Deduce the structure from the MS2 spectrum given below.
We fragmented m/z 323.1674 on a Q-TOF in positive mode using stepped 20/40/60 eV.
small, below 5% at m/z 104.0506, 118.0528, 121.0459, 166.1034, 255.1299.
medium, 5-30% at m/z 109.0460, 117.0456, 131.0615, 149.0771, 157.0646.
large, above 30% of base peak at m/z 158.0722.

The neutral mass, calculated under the [M+H]+ assumption, is 323.1674 - 1.0073 = 322.1601 Da.
33 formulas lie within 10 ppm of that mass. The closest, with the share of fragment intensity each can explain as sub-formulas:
C16H20F2N4O -1.2 ppm, 98%
C19H19FN4 +2.3 ppm, 100%
C16H23FN4S -8.1 ppm, 98%
Selected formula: C19H19FN4 (error +2.3 ppm, RDBE 12).
Can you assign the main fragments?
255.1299 C16H16FN2+, loss of C3H4N2
158.0722 C9H8N3+, loss of C10H12FN
157.0646 C9H7N3+, loss of C10H13FN
149.0771 C10H10F+, loss of C9H10N4
131.0615 C8H7N2+, loss of C11H13FN2
118.0528 C7H6N2+, loss of C12H14FN2
117.0456 C7H5N2+, loss of C12H15FN2
109.0460 C7H6F+, loss of C12H14N4; fluorobenzyl
Annotated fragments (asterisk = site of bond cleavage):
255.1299 *C(NCC1(c2cccc(F)c2)CC1)c1cccnc1
158.0722 *C(c1cccnc1)c1ncc[nH]1
157.0646 *C(c1cccnc1)c1ncc[nH]1
149.0771 *CC1(c2cccc(F)c2)CC1
Hence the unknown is Fc1cccc(C2(CNC(c3cccnc3)c3ncc[nH]3)CC2)c1, corresponding to C19H19FN4.
Stereo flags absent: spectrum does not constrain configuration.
